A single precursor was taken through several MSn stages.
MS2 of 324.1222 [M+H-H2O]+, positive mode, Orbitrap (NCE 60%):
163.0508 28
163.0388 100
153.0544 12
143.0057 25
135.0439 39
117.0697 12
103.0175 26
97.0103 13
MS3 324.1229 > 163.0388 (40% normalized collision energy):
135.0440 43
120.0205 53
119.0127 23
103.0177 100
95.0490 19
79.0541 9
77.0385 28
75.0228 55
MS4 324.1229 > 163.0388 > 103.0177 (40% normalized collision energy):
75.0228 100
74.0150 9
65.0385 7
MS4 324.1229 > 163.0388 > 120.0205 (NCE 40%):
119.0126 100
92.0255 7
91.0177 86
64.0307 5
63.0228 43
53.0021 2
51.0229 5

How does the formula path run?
C19H18NO4+ -(C10H11NO)-> C9H7O3+ -(C2H4O2)-> C7H3O+
C19H18NO4+ -(C10H11NO)-> C9H7O3+ -(C2H3O)-> C7H4O2+
1. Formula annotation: C19H19NO5
2. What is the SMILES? COC(=O)c1ccc(C(=O)NCC2(O)CCOc3ccccc32)cc1
